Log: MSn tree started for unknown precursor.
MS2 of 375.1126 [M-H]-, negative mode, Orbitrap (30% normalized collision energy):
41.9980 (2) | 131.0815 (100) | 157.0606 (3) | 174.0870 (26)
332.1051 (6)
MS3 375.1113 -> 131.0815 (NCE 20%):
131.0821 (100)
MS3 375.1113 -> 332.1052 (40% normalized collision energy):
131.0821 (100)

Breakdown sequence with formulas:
C17H19N4O4S- -(CHNO)-> C16H18N3O3S-
- What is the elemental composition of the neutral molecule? C17H20N4O4S
- Can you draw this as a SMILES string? C(C(=O)NC(CCCNC(N)=O)C(=O)O)c1csc(-c2ccccc2)n1
